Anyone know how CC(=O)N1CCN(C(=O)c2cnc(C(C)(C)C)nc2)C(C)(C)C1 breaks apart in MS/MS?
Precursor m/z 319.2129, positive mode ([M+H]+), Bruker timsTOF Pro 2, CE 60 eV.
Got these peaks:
81.0454=27 [C4H5N2+]
91.0546=22
93.0579=17 [C6H7N+]
94.0659=65 [C6H8N+]
98.0971=33 [C6H12N+]
108.0814=58 [C7H10N+]
118.0653=40 [C8H8N+]
120.0683=58 [C7H8N2+]
121.0765=56 [C7H9N2+]
122.0606=68 [C7H8NO+]
134.0845=76 [C8H10N2+]
135.0921=64 [C8H11N2+]
140.1075=36 [C8H14NO+]
149.0714=17 [C8H9N2O+]
162.1024=50 [C9H12N3+]
163.0878=100 [C9H11N2O+]
176.0824=41 [C9H10N3O+]
190.0981=21 [C10H12N3O+]
191.1054=34
206.1292=47 [C11H16N3O+]
CCS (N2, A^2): 183.0
